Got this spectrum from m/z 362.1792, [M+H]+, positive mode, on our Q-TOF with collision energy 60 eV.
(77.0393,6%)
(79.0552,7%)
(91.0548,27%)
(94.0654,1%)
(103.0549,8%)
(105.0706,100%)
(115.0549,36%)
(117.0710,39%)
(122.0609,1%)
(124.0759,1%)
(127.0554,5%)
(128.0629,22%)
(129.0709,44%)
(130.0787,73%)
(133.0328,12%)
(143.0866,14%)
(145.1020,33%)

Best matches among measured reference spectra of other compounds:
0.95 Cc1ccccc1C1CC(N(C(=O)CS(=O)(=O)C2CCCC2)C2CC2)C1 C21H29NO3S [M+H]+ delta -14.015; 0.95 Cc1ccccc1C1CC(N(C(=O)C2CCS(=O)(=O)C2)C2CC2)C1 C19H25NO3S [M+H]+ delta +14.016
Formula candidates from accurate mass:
C14H26F3NO6 (+1.9 ppm), C20H27NO3S (+2.1 ppm), C14H29F2NO5S (-4.2 ppm), C15H31ClF2NO2P (-8.2 ppm); 54 CHNOPSFCl formulas within 10 ppm
Deduce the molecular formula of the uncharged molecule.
C20H27NO3S
Annotated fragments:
145.1020 C11H13+, 130.0787 C10H10+, 129.0709 C10H9+, 128.0629 C10H8+, 117.0710 C9H9+, 115.0549 C9H7+, 105.0706 C8H9+, 91.0548 C7H7+
Substructures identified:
amide; sulfone; benzene ring
Give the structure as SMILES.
C1CC1N(C(=O)CC1CCS(=O)(=O)C1)C1CC(c2ccccc2C)C1
